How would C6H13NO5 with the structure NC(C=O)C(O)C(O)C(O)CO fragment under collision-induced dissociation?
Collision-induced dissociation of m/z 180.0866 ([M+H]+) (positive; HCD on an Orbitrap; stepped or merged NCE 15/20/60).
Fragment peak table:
**Large** 162.0761 84.0441 72.0441 60.0441
**Medium** 180.0868 144.0655 126.0548 98.0598 85.0281 56.0492 44.0493 42.0336
